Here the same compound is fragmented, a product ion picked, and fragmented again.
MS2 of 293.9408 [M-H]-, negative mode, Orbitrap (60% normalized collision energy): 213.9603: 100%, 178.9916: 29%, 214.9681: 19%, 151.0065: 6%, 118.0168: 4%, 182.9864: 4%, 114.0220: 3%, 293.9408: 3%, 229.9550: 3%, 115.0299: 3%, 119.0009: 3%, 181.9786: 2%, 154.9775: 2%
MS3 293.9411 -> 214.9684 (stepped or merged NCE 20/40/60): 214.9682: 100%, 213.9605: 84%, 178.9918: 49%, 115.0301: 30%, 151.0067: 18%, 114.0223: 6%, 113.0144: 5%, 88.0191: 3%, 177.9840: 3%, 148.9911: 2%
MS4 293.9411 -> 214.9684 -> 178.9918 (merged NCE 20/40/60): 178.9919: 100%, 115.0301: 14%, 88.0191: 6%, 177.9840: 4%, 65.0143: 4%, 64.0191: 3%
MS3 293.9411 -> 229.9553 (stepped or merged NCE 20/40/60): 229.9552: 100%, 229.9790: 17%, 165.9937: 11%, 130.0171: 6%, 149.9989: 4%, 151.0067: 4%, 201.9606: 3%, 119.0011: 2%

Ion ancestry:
C7H5ClN3O4S2- -(HNO2S)-> C7H4ClN2O2S- -(ClH)-> C7H3N2O2S-
formula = C7H6ClN3O4S2
class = Benzothiadiazines
smiles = NS(=O)(=O)c1cc2c(cc1Cl)NC=NS2(=O)=O
name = chlorothiazide
